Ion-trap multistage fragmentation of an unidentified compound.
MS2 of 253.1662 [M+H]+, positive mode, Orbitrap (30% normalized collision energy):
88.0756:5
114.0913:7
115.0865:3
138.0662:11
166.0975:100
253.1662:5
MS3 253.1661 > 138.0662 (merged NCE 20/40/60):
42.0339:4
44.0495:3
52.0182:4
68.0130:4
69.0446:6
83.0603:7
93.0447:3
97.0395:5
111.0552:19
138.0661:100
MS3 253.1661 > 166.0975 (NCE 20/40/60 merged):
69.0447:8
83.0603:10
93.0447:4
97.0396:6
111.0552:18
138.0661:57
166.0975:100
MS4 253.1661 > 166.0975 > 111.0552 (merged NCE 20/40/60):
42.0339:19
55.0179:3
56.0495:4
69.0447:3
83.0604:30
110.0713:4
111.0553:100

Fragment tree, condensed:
C12H21N4O2+ -(C6H13NO)-> C6H8N3O+
C12H21N4O2+ -(C4H9NO)-> C8H12N3O+ -(C3H5N)-> C5H7N2O+
{"formula": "C12H20N4O2", "smiles": "CCn1ccnc(N2CCN(CCO)CC2)c1=O"}
